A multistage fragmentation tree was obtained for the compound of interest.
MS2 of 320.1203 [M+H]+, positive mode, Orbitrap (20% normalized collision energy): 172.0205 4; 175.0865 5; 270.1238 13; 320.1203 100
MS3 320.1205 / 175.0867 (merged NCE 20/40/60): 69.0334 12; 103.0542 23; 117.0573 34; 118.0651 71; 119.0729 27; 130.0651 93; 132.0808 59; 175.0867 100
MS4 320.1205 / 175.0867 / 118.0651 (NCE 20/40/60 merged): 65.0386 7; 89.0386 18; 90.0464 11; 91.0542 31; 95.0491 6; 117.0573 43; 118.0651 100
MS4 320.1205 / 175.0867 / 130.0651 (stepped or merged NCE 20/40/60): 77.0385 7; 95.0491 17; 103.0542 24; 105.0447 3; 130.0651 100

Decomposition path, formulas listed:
C16H16F2N3O2+, minus C6H5F2NO gives C10H11N2O+, minus C2H3NO gives C8H8N+
C16H16F2N3O2+, minus C6H5F2NO gives C10H11N2O+, minus CH3NO gives C9H8N+
- Elemental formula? C16H15F2N3O2
- Translate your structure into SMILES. O=C(c1ccc(OC(F)F)nc1)N1CCCC1c1ccncc1
